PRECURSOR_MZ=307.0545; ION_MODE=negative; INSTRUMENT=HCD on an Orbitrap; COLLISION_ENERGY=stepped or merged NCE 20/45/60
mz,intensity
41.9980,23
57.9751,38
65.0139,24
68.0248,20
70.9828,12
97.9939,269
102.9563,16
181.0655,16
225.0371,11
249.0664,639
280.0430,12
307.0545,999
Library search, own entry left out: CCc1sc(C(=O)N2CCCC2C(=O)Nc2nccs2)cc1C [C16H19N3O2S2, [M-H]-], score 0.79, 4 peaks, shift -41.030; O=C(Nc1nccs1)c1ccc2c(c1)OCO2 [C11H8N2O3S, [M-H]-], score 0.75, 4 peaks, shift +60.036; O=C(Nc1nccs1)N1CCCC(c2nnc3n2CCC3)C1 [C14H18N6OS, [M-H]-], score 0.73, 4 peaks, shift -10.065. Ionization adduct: [M-H]-. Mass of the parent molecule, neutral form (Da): 308.0619. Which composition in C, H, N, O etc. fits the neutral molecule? C17H12N2O2S. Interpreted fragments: 97.9939 C3H2N2S-. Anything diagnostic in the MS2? 41.9980 = cyanate. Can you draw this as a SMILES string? O=C(Nc1nccs1)c1ccc(C(=O)c2ccccc2)cc1.
